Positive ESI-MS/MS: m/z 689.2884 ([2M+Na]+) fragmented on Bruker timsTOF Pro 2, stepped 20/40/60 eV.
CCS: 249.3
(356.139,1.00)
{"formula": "C17H20FN3O3"}
